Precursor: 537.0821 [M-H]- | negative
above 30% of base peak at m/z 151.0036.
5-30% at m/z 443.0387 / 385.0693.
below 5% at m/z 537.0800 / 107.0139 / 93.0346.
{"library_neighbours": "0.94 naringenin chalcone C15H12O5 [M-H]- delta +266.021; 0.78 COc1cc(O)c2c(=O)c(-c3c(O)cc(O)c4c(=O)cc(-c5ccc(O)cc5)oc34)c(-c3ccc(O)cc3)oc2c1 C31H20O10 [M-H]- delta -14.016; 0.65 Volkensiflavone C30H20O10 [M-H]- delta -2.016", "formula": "C30H18O10", "precursor_ion": "C30H17O10-", "fragments": "443.0387 C24H11O9-, 151.0036 C7H3O4-", "diagnostic_ions": "151.0036 = flavonoid A-ring RDA ion (1,3A-)", "groups": "phenol; benzene ring", "smiles": "O=c1c(-c2c(O)cc(O)c3c(=O)cc(-c4ccc(O)cc4)oc23)c(-c2ccc(O)cc2)oc2cc(O)cc(O)c12", "name": "3,8'-Biapigenin", "main_family": "Hypericaceae", "instrument": "Orbitrap ID-X", "collision_energy": "NCE 30%"}
